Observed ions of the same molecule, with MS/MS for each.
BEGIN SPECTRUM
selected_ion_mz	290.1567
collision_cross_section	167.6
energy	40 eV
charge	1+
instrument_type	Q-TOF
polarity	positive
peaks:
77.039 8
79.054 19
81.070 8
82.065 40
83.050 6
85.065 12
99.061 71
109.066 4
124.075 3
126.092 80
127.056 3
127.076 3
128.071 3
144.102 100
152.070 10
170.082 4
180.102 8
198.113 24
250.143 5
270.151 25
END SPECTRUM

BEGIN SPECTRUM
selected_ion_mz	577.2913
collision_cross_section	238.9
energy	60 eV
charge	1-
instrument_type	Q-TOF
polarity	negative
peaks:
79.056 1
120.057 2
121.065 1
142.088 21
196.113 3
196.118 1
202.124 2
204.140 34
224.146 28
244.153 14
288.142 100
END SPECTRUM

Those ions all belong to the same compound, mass 289.1494 from 290.1567 as [M+H]+; 289.1493 from 577.2913 as [2M-H]-.
Q: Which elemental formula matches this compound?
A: C14H21F2NO3
Q: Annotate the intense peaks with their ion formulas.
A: from the [2M-H]- precursor, 288.142 C14H20F2NO3-; 224.146 C13H19FNO-; 204.140 C13H18NO-; 142.088 C7H12NO2-
Q: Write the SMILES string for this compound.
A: O=C(O)CC1CCN(C(=O)C2CCC(F)(F)CC2)CC1
Q: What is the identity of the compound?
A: 2-[1-(4,4-difluorocyclohexanecarbonyl)piperidin-4-yl]acetic acid
